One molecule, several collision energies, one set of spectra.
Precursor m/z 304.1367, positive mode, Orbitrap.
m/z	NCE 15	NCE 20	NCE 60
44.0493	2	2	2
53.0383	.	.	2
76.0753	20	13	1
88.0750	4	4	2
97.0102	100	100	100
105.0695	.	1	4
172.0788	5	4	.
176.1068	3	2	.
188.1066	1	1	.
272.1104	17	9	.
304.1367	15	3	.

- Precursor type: [M+H]+
- Fragment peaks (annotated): 272.1104 C16H18NOS+, 97.0102 C5H5S+, 76.0753 C3H10NO+
- Formula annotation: C17H21NO2S
- Please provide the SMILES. COCCN(Cc1ccsc1)C(=O)CCc1ccccc1
